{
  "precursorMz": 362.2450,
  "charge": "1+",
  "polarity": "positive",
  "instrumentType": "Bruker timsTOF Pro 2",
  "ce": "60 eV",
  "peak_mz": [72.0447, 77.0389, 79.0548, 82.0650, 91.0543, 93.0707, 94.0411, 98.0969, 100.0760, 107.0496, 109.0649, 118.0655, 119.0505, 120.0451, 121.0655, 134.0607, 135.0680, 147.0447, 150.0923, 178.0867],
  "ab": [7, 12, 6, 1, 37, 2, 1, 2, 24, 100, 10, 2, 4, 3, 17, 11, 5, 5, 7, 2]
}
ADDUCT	[M+H]+
FORMULA	C20H31N3O3
SMILES	CNC(=O)COc1ccccc1CN1CCCC(CN2CCOCC2)C1
